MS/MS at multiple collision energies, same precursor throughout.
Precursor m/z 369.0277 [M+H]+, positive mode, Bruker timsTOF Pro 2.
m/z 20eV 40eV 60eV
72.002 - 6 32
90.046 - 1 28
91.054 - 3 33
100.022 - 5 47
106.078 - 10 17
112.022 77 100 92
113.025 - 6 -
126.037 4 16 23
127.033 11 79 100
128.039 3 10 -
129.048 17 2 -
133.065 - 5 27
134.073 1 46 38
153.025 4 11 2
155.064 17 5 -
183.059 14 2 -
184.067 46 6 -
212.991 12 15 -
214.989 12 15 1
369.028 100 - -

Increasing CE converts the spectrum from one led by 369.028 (C15H18BrN2O2S+) to one led by 127.033 (C5H7N2S+).
1. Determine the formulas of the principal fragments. 212.991 C9H10BrO+, 184.067 C8H12N2OS+, 183.059 C8H11N2OS+, 155.064 C7H11N2S+, 153.025 C7H7NOS+, 134.073 C9H10O+, 133.065 C9H9O+, 129.048 C5H9N2S+
2. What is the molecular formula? C15H17BrN2O2S
3. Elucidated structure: Cc1ccc(OC(C)C(=O)NCc2nc(C)cs2)c(Br)c1
